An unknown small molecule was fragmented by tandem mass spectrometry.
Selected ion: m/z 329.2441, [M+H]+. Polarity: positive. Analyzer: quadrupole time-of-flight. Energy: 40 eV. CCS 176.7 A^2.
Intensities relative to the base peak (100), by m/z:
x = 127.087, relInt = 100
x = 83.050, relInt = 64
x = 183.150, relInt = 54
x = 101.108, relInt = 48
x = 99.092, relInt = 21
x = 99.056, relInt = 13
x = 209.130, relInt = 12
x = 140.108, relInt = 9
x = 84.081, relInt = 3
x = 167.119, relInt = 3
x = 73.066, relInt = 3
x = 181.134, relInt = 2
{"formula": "C17H32N2O4", "smiles": "COC(C)(C)CC(=O)N1CCCN(C(=O)CC(C)(C)OC)CC1", "name": "3-methoxy-1-[4-(3-methoxy-3-methylbutanoyl)-1,4-diazepan-1-yl]-3-methylbutan-1-one"}
